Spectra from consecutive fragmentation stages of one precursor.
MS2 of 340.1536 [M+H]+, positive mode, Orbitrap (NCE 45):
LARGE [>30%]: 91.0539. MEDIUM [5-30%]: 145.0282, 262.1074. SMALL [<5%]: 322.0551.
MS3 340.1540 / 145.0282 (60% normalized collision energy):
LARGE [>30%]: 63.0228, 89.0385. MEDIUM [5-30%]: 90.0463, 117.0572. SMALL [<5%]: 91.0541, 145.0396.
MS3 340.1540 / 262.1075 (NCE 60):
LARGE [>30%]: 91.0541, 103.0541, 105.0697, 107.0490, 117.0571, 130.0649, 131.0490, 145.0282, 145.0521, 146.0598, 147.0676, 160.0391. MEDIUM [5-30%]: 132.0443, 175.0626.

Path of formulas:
C20H22NO4+, minus C11H17NO2 gives C9H5O2+
C20H22NO4+, minus C6H6 gives C14H16NO4+
1. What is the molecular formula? C20H21NO4
2. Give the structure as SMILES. CCOC(=O)COc1cccc2c1CCN(Cc1ccccc1)C2=O
